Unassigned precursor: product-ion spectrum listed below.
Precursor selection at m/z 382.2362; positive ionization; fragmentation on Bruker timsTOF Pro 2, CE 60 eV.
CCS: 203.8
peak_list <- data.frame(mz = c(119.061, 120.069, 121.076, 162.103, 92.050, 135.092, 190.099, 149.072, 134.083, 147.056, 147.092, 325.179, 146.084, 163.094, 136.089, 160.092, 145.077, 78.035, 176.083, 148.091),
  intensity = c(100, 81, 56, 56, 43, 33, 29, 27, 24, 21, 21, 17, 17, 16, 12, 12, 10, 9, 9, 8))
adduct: [M+H]+
formula: C20H27N7O
smiles: Cc1nccnc1N1CCN(C(=O)c2ccnc(N3CCN(C)CC3)c2)CC1
